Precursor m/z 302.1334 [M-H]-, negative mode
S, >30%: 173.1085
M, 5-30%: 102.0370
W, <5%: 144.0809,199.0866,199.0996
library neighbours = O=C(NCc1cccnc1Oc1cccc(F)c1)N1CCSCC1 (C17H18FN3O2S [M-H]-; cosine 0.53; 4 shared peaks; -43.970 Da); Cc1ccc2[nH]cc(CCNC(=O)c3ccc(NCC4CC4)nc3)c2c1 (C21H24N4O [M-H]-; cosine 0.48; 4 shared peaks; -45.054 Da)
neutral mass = 303.1405
formula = C16H21N3OS
precursor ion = C16H20N3OS-
groups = urea; thioether; benzene ring; indole
smiles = Cc1cccc2[nH]cc(CCNC(=O)N3CCSCC3)c12
instrument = Bruker timsTOF Pro 2
collision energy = 40 eV
ccs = 168.6
